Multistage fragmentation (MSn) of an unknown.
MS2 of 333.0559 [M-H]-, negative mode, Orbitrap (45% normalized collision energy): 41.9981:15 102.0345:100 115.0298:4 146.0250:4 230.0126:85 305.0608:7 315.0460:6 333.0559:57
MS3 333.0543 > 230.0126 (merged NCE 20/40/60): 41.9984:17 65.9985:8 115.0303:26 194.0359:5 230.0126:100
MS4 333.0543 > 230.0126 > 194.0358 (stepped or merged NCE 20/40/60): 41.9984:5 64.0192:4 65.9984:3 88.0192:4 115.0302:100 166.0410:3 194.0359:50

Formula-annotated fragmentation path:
C18H10ClN4O- -(C7H5N)-> C11H5ClN3O- -(ClH)-> C11H4N3O-
1. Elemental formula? C18H11ClN4O
2. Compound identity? N-[2-(3-chlorophenyl)pyrimidin-5-yl]-4-cyanobenzamide
3. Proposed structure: N#Cc1ccc(C(=O)Nc2cnc(-c3cccc(Cl)c3)nc2)cc1
